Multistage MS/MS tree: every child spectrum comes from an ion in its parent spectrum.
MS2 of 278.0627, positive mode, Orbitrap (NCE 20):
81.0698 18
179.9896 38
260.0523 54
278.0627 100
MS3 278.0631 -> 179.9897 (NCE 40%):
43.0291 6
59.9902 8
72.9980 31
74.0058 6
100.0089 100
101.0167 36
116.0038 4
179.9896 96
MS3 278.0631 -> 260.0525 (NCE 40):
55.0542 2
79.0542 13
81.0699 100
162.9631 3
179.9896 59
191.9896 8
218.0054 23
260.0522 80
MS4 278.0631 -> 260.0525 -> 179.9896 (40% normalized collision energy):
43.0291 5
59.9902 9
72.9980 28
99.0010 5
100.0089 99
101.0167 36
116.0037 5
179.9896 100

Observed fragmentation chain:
C9H16N3O3S2+ -(C6H10O)-> C3H6N3O2S2+
C9H16N3O3S2+ -(H2O)-> C9H14N3O2S2+ -(C6H8)-> C3H6N3O2S2+
Adduct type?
[M+H]+
Chemical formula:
C9H15N3O3S2
Q: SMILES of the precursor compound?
NS(=O)(=O)c1cnc(NC2CCCC(O)C2)s1
